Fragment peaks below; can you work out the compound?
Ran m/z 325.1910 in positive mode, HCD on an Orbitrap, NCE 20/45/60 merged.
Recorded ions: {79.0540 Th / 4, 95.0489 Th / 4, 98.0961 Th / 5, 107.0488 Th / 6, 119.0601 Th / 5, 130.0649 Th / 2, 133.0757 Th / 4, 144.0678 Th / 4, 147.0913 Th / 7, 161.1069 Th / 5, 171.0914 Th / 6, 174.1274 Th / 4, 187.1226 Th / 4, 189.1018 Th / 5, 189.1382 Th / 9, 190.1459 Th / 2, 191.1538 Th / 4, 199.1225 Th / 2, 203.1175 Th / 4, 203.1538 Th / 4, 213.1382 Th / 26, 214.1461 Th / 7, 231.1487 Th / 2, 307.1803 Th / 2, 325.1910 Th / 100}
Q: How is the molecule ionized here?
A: [M+H]+
Q: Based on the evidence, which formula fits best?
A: C20H24N2O2
Q: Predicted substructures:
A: amide, aniline nitrogen, benzene ring, piperidine
Q: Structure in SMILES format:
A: CC1CCN(c2ccccc2NC(=O)COc2ccccc2)CC1
